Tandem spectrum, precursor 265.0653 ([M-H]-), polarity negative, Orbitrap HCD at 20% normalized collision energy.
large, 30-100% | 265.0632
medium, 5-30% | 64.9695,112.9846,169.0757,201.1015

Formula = C12H14N2O3S
Name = N-(2-methoxyethyl)isoquinoline-5-sulfonamide
Smiles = COCCNS(=O)(=O)c1cccc2cnccc12
